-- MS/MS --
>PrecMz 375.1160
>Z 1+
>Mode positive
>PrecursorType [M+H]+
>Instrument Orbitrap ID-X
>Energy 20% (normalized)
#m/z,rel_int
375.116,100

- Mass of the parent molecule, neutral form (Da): 374.1092
- Empirical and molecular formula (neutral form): C20H12F2N6
